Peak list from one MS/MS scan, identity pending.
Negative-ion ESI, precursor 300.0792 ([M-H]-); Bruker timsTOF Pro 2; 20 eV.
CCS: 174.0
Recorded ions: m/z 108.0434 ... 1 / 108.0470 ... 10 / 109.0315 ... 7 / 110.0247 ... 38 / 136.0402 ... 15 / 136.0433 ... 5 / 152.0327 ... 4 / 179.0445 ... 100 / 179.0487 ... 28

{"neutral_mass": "301.0863", "precursor_ion": "C15H11FN3O3-", "fragments": "136.0402 C7H6NO2-, 110.0247 C5H4NO2-", "formula": "C15H12FN3O3", "rdbe": "11", "groups": "amide; benzene ring; furan; aryl fluoride", "smiles": "CC(NC(=O)c1ccoc1)c1nc(-c2cccc(F)c2)no1"}
